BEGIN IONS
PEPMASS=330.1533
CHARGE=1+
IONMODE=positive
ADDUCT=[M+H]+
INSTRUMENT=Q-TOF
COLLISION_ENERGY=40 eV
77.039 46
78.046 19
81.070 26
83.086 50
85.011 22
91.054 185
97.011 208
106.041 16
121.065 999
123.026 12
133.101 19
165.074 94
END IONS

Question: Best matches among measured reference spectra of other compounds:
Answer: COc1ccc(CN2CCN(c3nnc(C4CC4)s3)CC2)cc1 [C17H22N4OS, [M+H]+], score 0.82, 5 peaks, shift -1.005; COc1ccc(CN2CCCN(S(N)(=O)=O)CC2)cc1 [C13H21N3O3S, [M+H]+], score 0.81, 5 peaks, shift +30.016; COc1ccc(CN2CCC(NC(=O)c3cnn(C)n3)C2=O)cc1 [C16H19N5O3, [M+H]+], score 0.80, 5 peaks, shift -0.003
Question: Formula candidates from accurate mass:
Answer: C17H17F2N5 (+2.5 ppm), C19H23NO2S (+3.3 ppm), C11H20ClN9O (-5.8 ppm), C13H23ClF3N3O (-6.5 ppm); 41 CHNOPSFCl formulas within 10 ppm
Question: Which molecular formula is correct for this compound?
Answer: C19H23NO2S
Question: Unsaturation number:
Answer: 9
Question: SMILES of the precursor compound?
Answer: COc1cccc(CNC(=O)C2(c3cccs3)CCCCC2)c1
Question: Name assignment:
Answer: N-[(3-methoxyphenyl)methyl]-1-(thiophen-2-yl)cyclohexane-1-carboxamide
